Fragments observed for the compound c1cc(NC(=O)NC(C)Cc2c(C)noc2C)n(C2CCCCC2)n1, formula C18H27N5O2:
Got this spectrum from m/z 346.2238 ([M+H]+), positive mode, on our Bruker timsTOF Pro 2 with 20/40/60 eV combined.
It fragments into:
'84.055','67';'95.073','9';'96.081','33';'110.035','28';'138.092','78';'155.118','14';'264.146','100';'346.224','44'
CCS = 180.2
